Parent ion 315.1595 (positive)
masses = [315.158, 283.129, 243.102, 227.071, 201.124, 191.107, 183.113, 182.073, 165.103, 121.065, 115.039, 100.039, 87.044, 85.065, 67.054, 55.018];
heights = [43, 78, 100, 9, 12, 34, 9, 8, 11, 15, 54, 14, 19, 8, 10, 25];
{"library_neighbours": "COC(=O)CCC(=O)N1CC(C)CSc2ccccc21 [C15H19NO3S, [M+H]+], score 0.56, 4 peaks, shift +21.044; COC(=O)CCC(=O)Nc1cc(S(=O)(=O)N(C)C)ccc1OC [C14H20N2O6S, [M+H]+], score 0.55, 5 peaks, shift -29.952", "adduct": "[M+H-H2O]+", "formula": "C19H24O5", "fragments": "243.102 C15H15O3+; 191.107 C12H15O2+; 55.018 C3H3O+", "rdbe": "8", "groups": "phenol, alcohol, benzene ring", "smiles": "C(O)(Cc1c(C)cc(Oc2cc(C)cc(O)c2)cc1O)C(C)(C)O", "instrument": "Orbitrap ID-X", "collision_energy": "NCE 15/20/60 merged"}
